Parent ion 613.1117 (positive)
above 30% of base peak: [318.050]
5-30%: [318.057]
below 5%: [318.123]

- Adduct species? [2M+Na]+
- Composition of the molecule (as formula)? C12H13N3O4S
- Instrument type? Bruker timsTOF Pro 2
- Collision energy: 20 eV
- Collision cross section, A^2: 219.6
